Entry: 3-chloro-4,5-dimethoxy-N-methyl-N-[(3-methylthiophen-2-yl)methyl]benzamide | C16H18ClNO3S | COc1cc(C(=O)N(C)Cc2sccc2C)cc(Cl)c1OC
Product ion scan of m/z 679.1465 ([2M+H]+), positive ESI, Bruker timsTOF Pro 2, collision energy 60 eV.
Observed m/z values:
111.0266 | 93 = C6H7S+; 185.0365 | 9; 199.0159 | 100 = C9H8ClO3+
CCS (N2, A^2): 247.5
